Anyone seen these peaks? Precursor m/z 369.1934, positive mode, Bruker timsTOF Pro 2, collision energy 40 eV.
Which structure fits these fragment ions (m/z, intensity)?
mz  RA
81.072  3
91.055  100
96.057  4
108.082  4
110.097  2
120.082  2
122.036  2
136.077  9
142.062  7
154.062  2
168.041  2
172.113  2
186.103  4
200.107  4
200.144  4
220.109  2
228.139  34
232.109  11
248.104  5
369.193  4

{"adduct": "[M+H]+", "formula": "C20H24N4O3", "smiles": "O=C(O)Cn1ccc(NC(=O)C2CN(Cc3ccccc3)CC23CCC3)n1"}
